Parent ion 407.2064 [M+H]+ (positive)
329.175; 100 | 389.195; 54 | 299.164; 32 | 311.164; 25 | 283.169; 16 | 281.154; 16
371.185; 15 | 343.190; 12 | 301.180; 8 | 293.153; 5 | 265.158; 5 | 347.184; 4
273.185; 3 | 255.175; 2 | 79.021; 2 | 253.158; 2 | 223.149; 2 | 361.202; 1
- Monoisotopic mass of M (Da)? 406.1992
- What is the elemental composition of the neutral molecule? C22H30O7
- What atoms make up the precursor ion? C22H31O7+
- Observed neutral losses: H2O (water) to 389.195
- Hydrogen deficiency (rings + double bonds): 8
- Name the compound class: Prenol lipids
- Which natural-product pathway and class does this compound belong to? Terpenoids > Diterpenoids > Kaurane and Phyllocladane diterpenoids
- Suggested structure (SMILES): C=C1C(=O)C23C(O)C1CCC2C12COC3(O)C(O)C1C(C)(C)CCC2OC(C)=O
- Title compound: Lasiokaurin
- Primary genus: Isodon
- MS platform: Orbitrap ID-X
- CE: NCE 15%
